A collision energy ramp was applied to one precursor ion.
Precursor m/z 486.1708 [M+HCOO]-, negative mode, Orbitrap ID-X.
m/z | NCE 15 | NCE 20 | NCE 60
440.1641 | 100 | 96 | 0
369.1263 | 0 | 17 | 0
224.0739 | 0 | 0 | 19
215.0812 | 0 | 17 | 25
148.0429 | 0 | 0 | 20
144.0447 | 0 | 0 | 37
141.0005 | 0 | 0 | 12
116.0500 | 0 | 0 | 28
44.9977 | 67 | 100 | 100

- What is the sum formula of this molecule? C23H27N3O4S
- 2D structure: CCNC(=O)C1Cc2ccccc2N1C(=O)c1ccc(S(=O)(=O)N2CCCCC2)cc1
